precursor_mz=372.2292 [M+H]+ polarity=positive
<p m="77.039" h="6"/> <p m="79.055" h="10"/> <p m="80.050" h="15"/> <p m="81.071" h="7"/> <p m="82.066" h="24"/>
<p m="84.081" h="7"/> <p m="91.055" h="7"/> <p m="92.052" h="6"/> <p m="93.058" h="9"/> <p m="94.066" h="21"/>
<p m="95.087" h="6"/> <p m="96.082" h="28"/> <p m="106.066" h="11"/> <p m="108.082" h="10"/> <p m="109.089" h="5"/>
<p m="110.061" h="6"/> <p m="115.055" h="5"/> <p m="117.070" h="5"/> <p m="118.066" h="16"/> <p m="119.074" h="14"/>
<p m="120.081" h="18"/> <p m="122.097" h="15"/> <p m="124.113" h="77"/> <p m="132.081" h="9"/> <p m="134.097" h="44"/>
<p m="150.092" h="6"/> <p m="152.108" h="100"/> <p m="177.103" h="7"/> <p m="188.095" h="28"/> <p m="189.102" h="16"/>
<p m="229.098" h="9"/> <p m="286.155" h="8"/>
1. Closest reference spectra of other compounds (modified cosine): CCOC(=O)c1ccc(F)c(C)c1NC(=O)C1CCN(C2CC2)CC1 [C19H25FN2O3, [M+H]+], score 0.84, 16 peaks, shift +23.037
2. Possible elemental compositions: C21H29N3O3 (+2.8 ppm), C13H33N5O5S (+4.5 ppm), C15H34FN3O4S (-9.4 ppm); 41 CHNOPSFCl formulas within 10 ppm
3. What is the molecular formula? C21H29N3O3
4. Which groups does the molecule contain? amide; lactam; methoxy; tertiary amine; benzene ring; piperidine
5. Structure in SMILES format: COc1ccc(NC(=O)C2CCN(C3CC3)CC2)cc1N1CCCCC1=O
6. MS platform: Bruker timsTOF Pro 2
7. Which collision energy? 60 eV
8. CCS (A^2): 186.2
